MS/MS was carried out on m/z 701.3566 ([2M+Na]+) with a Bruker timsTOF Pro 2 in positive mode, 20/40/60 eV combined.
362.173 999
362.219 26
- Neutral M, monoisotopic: 339.1834
- Top-ranked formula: C21H25NO3
- For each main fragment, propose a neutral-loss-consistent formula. 362.173 C21H25NNaO3+
